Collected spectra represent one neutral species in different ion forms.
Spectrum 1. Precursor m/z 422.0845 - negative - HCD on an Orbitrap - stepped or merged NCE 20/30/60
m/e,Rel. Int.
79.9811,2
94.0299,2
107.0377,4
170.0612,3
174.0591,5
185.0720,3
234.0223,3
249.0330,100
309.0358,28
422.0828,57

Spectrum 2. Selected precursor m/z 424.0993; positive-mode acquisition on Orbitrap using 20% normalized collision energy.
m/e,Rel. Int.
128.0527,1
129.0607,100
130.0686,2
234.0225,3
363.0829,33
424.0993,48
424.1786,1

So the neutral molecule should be 423.0918 from 422.0845 as [M-H]-; 423.0920 from 424.0993 as [M+H]+.
1. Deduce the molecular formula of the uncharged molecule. C18H21N3O5S2
2. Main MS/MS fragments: from the [M+H]+ precursor, 363.0829 C17H19N2O3S2+, 234.0225 C11H8NO3S+, 129.0607 C6H11NS+
3. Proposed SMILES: CC1(C)SCCN(S(=O)(=O)c2ccc(Oc3ccncc3)cc2)C1C(=O)NO
4. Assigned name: Prinomastat
